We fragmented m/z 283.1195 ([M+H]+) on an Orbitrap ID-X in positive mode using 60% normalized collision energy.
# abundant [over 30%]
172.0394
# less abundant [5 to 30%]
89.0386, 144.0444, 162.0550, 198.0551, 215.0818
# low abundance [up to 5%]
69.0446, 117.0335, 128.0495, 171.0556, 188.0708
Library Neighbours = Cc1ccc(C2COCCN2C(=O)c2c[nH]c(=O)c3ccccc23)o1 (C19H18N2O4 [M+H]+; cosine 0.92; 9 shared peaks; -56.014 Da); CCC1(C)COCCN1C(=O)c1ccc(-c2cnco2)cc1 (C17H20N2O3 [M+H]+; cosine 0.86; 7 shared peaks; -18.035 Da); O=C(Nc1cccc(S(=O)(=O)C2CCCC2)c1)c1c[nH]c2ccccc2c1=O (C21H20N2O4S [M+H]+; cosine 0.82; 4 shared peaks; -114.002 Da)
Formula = C15H14N4O2
Fragments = 215.0818 C12H11N2O2+, 198.0551 C12H8NO2+, 172.0394 C10H6NO2+, 171.0556 C10H7N2O+, 144.0444 C9H6NO+, 128.0495 C9H6N+, 69.0446 C3H5N2+
Smiles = O=C(NCCn1ccnc1)c1c[nH]c(=O)c2ccccc12
Name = EiM08-40244
